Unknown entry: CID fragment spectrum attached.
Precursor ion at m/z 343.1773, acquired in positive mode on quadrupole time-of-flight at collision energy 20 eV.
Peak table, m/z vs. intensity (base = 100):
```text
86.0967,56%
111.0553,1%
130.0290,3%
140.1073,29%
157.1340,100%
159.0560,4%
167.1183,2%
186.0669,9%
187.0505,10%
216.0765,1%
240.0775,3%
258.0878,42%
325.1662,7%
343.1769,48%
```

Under [M+H]+, neutral M equals 343.1773 - 1.0073 = 342.1700 Da.
Mass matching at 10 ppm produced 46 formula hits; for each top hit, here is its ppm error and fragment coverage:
C11H28ClN6O2P +0.1 ppm, 88%
C11H22N10OS +0.4 ppm, 91%
C10H24ClFN8O2 +1.6 ppm, 93%
C9H24FN8O3P +2.1 ppm, 98%
C18H22N4O3 +2.4 ppm, 98%
Parsimony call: C18H22N4O3 (+2.4 ppm, RDBE 10) beats C9H24FN8O3P, which covers the fragments equally but needs more heteroatom kinds.
Here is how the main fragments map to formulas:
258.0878 C13H12N3O3+, loss of piperidine (C5H11N)
187.0505 C10H7N2O2+, loss of C8H16N2O
157.1340 C8H17N2O+, loss of C10H6N2O2
140.1073 C8H14NO+, loss of C10H9N3O2
86.0967 C5H12N+, loss of C13H11N3O3
The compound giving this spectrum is 2-[(4-cyanophenyl)formamido]-N-[3-oxo-3-(piperidin-1-yl)propyl]acetamide, C18H22N4O3, SMILES N#Cc1ccc(C(=O)NCC(=O)NCCC(=O)N2CCCCC2)cc1.
